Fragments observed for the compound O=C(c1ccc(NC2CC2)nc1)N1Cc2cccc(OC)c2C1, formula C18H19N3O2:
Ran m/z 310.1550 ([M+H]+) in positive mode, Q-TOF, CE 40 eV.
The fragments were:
78.034 <22> 94.066 <97> 106.029 <22> 108.081 <9> 118.063 <15> 119.061 <13> 121.040 <7> 134.060 <16> 134.084 <63> 136.076 <38> 147.057 <10> 148.075 <59> 161.071 <21> 163.087 <100> 173.059 <8> 280.109 <8>
CCS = 183.5
